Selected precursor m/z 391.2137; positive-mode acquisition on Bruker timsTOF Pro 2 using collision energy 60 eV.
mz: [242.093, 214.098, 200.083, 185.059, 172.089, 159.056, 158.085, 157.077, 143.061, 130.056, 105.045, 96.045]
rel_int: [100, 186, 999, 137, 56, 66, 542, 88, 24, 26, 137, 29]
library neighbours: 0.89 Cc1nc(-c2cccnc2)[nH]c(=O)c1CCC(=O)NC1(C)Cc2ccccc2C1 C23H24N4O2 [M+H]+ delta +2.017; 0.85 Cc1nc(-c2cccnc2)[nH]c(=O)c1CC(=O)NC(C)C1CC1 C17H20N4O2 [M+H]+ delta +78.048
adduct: [M+H]+
formula: C23H26N4O2
precursor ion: C23H27N4O2+
fragments: 242.093 C13H12N3O2+, 214.098 C12H12N3O+, 200.083 C11H10N3O+, 172.089 C10H10N3+, 105.045 C6H5N2+
smiles: Cc1nc(-c2cccnc2)[nH]c(=O)c1CCC(=O)N(C)c1ccc(C(C)C)cc1
